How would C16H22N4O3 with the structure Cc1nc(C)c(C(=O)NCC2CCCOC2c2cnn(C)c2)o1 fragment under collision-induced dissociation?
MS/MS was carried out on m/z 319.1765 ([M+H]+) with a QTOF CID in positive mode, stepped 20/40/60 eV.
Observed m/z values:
{"peakList": {"93.0583": 3, "94.0660": 9, "95.0618": 25, "96.0457": 12, "97.0656": 6, "107.0734": 4, "108.0815": 8, "109.0781": 3, "119.0615": 5, "120.0688": 5, "121.0770": 7, "124.0402": 16, "133.0772": 4, "135.0925": 53, "149.1083": 4, "153.0667": 5, "161.1083": 11, "167.1190": 100, "179.1188": 73, "319.1781": 3}}
